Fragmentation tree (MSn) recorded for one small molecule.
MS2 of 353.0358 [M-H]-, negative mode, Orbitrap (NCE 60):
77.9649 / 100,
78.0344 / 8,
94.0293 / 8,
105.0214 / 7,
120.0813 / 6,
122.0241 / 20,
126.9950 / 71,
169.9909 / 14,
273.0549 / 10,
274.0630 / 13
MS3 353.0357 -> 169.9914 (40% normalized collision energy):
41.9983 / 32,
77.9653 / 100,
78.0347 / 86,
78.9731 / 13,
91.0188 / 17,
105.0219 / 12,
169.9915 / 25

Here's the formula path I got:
C15H14ClN2O4S- -(C9H10ClNO)-> C6H4NO3S-
- Assigned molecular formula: C15H15ClN2O4S
- Give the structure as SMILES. Cc1cccc(C)c1NC(=O)c1cc(S(N)(=O)=O)c(Cl)cc1O
- Substance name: Xipamide
